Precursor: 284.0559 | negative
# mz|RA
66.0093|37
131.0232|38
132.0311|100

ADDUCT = [M-H]-
CANDIDATE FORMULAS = C10H12ClN5O3 (+1.1 ppm), C9H12N5O4P (+1.7 ppm), C10H11F4NO4 (+2.7 ppm), C16H15NS2 (-5.0 ppm); 18 CHNOPSFCl formulas within 5 ppm
FORMULA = C10H12ClN5O3
PRECURSOR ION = C10H11ClN5O3-
FRAGMENTS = 132.0311 C5H2N5-; 131.0232 C5HN5-
CLASS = Purine 2-deoxyribonucleosides
SMILES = Nc1nc(Cl)nc2c1ncn2C1CC(O)C(CO)O1
NAME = Cladribine
INSTRUMENT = Orbitrap ID-X
COLLISION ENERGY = 60% (normalized)
